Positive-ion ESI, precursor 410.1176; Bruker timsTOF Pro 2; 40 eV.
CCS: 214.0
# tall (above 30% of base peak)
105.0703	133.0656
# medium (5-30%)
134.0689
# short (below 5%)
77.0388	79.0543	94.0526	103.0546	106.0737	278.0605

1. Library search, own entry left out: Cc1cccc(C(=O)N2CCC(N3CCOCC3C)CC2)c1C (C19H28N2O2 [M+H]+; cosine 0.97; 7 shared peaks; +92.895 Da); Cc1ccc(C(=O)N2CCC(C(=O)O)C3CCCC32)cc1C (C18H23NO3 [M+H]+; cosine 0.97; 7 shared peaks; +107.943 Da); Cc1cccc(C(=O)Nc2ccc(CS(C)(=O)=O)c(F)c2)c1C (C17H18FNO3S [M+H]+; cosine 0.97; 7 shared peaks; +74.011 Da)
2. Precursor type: [M+H]+
3. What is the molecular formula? C21H19N3O4S
4. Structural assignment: O=C(NC1CCOc2ccccc21)c1ccc(S(=O)(=O)Nc2ccncc2)cc1
